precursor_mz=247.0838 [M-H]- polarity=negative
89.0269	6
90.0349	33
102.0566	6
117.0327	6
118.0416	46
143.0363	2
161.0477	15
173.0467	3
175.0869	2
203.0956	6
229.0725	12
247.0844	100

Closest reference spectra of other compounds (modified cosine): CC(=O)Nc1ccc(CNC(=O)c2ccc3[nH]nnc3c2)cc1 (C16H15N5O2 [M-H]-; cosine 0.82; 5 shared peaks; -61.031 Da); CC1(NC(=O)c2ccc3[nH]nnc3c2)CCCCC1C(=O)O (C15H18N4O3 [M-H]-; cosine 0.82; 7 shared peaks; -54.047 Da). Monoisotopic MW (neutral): 248.0909. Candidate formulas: C11H12N4O3 (+0.5 ppm), C7H16F3N2O2P (+3.7 ppm), C6H13ClN8O (+4.0 ppm), C10H17ClN2O3 (-6.8 ppm), C9H9FN8 (-9.4 ppm); 14 CHNOPSFCl formulas within 10 ppm. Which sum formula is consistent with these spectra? C11H12N4O3. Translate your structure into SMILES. O=C(O)CCCNC(=O)c1ccc2[nH]nnc2c1. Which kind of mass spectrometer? Bruker timsTOF Pro 2. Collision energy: stepped 20/40/60 eV. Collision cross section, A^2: 157.5.
